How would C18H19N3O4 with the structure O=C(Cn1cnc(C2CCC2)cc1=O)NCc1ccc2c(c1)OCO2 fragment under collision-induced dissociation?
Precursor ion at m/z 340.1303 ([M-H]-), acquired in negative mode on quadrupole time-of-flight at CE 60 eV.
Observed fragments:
82.0172 <42> 83.0252 <10> 107.0372 <3> 107.0621 <10> 108.0454 <4> 121.0407 <100> 135.0562 <35> 149.0717 <16>
